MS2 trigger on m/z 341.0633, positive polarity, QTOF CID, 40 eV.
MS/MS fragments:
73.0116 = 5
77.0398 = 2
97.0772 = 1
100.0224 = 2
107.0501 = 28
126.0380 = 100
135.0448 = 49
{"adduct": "[M+H]+", "formula": "C14H16N2O4S2", "precursor_ion": "C14H17N2O4S2+", "fragments": "135.0448 C8H7O2+, 126.0380 C6H8NS+, 107.0501 C7H7O+", "smiles": "Cc1csc(C(C)NS(=O)(=O)Cc2ccc(C(=O)O)cc2)n1", "name": "4-({[1-(4-methyl-1,3-thiazol-2-yl)ethyl]sulfamoyl}methyl)benzoic acid"}
